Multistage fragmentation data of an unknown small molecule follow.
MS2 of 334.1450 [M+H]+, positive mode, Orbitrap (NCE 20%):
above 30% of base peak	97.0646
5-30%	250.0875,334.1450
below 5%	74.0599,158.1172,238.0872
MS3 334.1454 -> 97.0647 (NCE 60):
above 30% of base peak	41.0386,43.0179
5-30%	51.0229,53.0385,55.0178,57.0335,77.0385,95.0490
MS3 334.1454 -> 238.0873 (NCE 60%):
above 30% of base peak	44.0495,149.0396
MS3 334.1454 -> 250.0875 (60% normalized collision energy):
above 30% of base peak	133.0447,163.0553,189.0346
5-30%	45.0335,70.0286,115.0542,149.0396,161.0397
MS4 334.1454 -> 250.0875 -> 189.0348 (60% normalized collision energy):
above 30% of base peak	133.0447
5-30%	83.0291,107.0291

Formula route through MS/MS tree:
C18H21FNO4+ -(C12H12FNO3)-> C6H9O+
C18H21FNO4+ -(C6H8O)-> C12H13FNO3+
C18H21FNO4+ -(C5H8O)-> C13H13FNO3+ -(C2H7NO)-> C11H6FO2+
{"formula": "C18H20FNO4", "smiles": "O=C(Cc1coc2cc(F)ccc12)N1CCOC2(CCCOC2)C1", "name": "1-{1,8-dioxa-4-azaspiro[5.5]undecan-4-yl}-2-(6-fluoro-1-benzofuran-3-yl)ethan-1-one"}
